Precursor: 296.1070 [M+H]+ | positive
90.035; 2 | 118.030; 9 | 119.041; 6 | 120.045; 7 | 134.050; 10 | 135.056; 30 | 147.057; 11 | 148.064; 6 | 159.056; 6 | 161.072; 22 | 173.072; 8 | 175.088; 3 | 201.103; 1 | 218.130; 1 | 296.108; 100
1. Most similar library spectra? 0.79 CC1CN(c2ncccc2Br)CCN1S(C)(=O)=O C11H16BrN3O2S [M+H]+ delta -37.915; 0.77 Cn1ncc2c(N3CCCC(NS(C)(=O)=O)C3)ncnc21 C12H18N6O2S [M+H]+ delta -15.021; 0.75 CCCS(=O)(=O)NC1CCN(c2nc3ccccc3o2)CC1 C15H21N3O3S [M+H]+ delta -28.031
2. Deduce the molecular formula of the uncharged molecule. C13H17N3O3S
3. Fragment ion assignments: 173.072 C10H9N2O+, 161.072 C9H9N2O+, 147.057 C8H7N2O+, 135.056 C7H7N2O+, 134.050 C4H10N2OS+, 120.045 C7H6NO+, 119.041 C4H9NOS+, 118.030 C7H4NO+
4. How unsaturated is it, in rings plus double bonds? 7
5. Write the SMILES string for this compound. CC1CN(c2nccc3occc23)CCN1S(C)(=O)=O
6. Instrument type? Bruker timsTOF Pro 2
7. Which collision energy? stepped 20/40/60 eV
8. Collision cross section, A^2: 158.0
